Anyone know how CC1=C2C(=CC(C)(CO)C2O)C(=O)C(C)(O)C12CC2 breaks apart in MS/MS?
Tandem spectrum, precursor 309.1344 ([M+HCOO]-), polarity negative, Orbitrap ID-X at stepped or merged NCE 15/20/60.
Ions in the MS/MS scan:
309.1351 6
233.1185 11 C14H17O3-
215.1075 4 C14H15O2-
197.0963 3
44.9977 100
